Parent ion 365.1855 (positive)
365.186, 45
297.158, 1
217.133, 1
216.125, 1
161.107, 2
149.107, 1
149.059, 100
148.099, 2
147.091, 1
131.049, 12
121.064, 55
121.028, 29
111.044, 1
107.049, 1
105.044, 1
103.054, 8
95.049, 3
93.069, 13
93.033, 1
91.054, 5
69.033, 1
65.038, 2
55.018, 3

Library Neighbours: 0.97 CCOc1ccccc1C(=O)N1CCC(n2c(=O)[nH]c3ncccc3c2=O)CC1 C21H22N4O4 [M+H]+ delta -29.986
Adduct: [M+H]+
Formula: C22H24N2O3
Fragments: 149.059 C9H9O2+; 131.049 C9H7O+; 121.064 C8H9O+; 121.028 C7H5O2+; 103.054 C8H7+; 93.069 C7H9+; 91.054 C7H7+; 55.018 C3H3O+
Diagnostic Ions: 91.054 = benzyl/tropylium
Groups: amide; benzene ring
Smiles: CCOc1ccccc1C(=O)Nc1ccc2c(c1)CCCN2C(=O)C1CC1
Instrument: Orbitrap ID-X
Collision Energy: stepped or merged NCE 20/30/60
